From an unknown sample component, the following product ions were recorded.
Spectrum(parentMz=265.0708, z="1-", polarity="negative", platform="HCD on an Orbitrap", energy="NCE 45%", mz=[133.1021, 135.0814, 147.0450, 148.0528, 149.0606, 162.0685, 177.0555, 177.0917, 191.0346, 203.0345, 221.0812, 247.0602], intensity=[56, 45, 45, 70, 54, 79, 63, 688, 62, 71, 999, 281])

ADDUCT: [M-H]-
FORMULA: C13H14O6
RDBE: 7
CLASS: Benzoic acids and derivatives
GROUPS: carboxylic acid, lactone, phenol, benzene ring
NAME: Dihydrocitrinone
SMILES: Cc1c(O)c(C(=O)O)c(O)c2c1C(C)C(C)OC2=O
MAIN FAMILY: Trichocomaceae
